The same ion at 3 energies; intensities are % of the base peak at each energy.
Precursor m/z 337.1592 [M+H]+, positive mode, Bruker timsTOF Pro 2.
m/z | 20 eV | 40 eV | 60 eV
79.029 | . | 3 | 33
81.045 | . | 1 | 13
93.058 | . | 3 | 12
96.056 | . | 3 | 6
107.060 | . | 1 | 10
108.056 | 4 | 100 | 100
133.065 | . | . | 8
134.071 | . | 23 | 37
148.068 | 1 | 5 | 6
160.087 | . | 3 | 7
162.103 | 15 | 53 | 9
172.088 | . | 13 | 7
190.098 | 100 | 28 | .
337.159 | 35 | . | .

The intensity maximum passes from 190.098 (C10H12N3O+) at low energy to 108.056 (C5H6N3+) at high energy.
{"fragments": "190.098 C10H12N3O+, 162.103 C9H12N3+, 134.071 C7H8N3+, 108.056 C5H6N3+, 107.060 C6H7N2+, 81.045 C4H5N2+, 79.029 C4H3N2+", "formula": "C15H18F2N6O", "smiles": "O=C(Nc1ccn(CC(F)F)n1)C1CCN(c2cnccn2)CC1"}
